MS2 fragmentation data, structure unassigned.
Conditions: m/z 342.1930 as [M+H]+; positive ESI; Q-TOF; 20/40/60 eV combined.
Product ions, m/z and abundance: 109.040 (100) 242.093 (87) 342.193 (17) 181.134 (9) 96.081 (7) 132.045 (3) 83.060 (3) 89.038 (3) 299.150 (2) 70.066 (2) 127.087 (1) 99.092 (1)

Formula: C18H23N5O2
Smiles: CN1CCN(C(=O)c2ccc(CNC(=O)c3cnn(C)c3)cc2)CC1
